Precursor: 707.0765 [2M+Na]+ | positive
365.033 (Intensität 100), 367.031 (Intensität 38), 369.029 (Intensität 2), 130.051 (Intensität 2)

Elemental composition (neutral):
C14H15ClN2O4S
Major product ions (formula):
365.033 C14H15ClN2NaO4S+
Substructure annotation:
methoxy, sulfonamide, benzene ring, pyridine, aryl chloride
Give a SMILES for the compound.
COc1cc(S(=O)(=O)Nc2cccc(C)n2)c(OC)cc1Cl
Which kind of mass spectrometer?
Bruker timsTOF Pro 2
CE:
20/40/60 eV combined
Collision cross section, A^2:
259.5
